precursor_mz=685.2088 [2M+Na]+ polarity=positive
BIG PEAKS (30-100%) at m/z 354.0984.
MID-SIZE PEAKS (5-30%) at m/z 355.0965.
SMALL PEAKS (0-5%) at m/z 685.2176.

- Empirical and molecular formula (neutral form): C17H18ClN3O2
- Instrument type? Bruker timsTOF Pro 2
- CE: 20 eV
- Collision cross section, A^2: 239.5
